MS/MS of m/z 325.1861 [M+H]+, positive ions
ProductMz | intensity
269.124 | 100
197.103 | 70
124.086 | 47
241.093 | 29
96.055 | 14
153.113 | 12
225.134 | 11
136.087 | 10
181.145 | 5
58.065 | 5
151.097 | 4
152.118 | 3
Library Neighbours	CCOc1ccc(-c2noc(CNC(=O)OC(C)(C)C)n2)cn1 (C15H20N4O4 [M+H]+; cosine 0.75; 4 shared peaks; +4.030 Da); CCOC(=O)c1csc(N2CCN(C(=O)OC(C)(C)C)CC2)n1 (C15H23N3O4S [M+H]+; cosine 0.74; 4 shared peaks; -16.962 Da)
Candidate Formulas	C17H31Cl2F (+0.4 ppm), C15H27ClF2N2O (+2.5 ppm), C15H24N4O4 (-2.9 ppm); 12 CHNOPSFCl formulas within 5 ppm
Formula	C15H24N4O4
Class	Organoheterocyclic compounds / Pyrrolopyrazoles
Smiles	C(C)(C)(C)OC(=O)N1Cc2c(N)nn(C(=O)OCC)c2C1(C)C
Instrument	Orbitrap ID-X
Collision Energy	NCE 30%
